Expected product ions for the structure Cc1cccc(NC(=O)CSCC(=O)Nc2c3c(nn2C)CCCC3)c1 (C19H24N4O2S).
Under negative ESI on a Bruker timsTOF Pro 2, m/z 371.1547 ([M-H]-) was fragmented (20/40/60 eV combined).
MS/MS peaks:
<peaks>
"72.975","0.05" C2HOS-
"106.066","0.05" C7H8N-
"135.080","0.14"
"144.046","0.32"
"148.088","0.03" C8H10N3-
"150.104","0.49" C8H12N3-
"160.076","0.02"
"178.033","0.15" C9H8NOS-
"188.083","0.03"
"192.114","0.04" C10H14N3O-
"194.076","0.09" C9H12N3S-
"204.116","0.03"
"220.047","0.03"
"222.071","1.00" C10H12N3OS-
"230.094","0.02"
"337.166","0.43"
"371.154","0.59" C19H23N4O2S-
</peaks>
